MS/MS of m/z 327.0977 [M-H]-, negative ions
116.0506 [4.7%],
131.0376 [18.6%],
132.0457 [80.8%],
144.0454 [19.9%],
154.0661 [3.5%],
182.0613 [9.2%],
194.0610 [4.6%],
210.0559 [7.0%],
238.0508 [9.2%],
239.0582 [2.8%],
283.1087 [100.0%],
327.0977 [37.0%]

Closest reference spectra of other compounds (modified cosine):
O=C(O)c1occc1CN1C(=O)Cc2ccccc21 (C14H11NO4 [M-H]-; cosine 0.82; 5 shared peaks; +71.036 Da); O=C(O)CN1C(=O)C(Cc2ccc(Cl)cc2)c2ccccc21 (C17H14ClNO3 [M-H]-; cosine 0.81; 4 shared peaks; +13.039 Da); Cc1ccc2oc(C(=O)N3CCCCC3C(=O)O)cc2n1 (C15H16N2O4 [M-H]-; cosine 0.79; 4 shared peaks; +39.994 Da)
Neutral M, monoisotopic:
328.1059
Candidate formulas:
C17H16N2O5 (-2.9 ppm), C16H22FO2PS (-3.8 ppm), C11H19F6O2P (+7.0 ppm), C12H22ClFN2O3S (+7.9 ppm); 70 CHNOPSFCl formulas within 10 ppm
Composition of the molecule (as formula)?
C17H16N2O5
Determine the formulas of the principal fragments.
283.1087 C16H15N2O3-; 238.0508 C14H8NO3-; 210.0559 C13H8NO2-; 182.0613 C12H8NO-; 144.0454 C9H6NO-; 132.0457 C8H6NO-; 131.0376 C8H5NO-; 116.0506 C8H6N-
Functional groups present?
carboxylic acid, amide, lactam, benzene ring, furan
Annotation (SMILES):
c1cccc2c1CC(=O)N2Cc1ccoc1C(=O)N(C)CC(=O)O
Instrument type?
Bruker timsTOF Pro 2
CE:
stepped 20/40/60 eV
CCS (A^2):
174.2
